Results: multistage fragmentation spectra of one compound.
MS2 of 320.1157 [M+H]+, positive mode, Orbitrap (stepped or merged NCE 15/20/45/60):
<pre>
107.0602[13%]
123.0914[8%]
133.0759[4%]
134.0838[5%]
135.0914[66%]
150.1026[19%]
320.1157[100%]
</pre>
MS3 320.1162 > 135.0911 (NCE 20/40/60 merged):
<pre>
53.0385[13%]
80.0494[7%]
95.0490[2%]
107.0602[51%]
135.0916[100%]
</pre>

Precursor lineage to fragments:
C16H19ClN3O2+ -(C8H8ClNO2)-> C8H11N2+
Proposed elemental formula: C16H18ClN3O2. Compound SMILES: O=C(COc1ccc(Cl)cc1)NCc1cnn2c1CCCC2.
